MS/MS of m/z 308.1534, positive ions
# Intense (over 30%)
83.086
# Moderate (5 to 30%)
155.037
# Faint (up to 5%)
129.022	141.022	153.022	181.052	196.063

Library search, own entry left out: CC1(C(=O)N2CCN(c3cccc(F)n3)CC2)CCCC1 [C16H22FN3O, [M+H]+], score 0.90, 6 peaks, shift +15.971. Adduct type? [M+H]+. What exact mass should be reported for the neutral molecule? 307.1451. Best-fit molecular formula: C16H22ClN3O. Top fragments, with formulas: 155.037 C7H8ClN2+; 83.086 C6H11+. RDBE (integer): 7. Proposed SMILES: C1CC(CC)(C(=O)N2CCN(c3ccc(Cl)cn3)CC2)C1. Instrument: Bruker timsTOF Pro 2. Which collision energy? 40 eV. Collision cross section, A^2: 171.4.
